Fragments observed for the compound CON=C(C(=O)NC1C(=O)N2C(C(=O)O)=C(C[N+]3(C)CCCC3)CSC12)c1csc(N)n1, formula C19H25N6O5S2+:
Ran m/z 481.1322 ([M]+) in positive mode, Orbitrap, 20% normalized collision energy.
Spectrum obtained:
# m/z (Th)  rel_int [%]  Ion
86.0963  100  C5H12N+
112.0215  7  C5H6NS+
126.0120  4  C4H4N3S+
139.0324  11  C6H7N2S+
152.0164  4  C7H6NOS+
156.0225  9  C5H6N3OS+
167.0273  37  C7H7N2OS+
211.0283  4  C7H7N4O2S+
241.0388  9  C8H9N4O3S+
277.0199  5
277.0456  7
324.0582  24  C12H14N5O2S2+
